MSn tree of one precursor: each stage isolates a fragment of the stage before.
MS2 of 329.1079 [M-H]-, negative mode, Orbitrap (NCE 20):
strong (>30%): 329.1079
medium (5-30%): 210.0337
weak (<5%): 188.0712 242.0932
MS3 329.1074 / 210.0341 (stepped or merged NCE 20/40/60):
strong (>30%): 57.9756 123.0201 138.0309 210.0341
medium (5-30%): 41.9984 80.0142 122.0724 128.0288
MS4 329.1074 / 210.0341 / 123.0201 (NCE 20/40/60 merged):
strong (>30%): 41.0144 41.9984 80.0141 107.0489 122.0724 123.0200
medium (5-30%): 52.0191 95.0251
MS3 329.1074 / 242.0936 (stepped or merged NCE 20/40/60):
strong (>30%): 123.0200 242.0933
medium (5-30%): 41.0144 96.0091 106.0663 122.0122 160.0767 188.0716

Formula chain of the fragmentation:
C16H17N4O2S-, minus C8H9N gives C8H8N3O2S-, minus C3H5NS gives C5H3N2O2-
Molecular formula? C16H18N4O2S
Inferred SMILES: CCc1nnc(NC(=O)C2CC(=O)N(c3cccc(C)c3)C2)s1
